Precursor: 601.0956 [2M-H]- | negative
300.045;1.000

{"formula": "C13H13ClFNO4", "precursor_ion": "C26H25Cl2F2N2O8-", "fragments": "300.045 C13H12ClFNO4-", "instrument": "Bruker timsTOF Pro 2", "collision_energy": "20 eV", "ccs": "222.7"}
